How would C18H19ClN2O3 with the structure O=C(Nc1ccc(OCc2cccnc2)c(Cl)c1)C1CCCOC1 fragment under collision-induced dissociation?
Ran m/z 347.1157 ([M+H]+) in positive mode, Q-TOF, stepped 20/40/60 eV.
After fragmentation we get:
	92.0502[144] [C6H6N+]
	93.0579[999] [C6H7N+]
	143.0139[29]
	199.0871[305] [C12H11N2O+]
	235.0638[87] [C12H12ClN2O+]
	311.1400[71] [C18H19N2O3+]
	347.1164[555] [C18H20ClN2O3+]
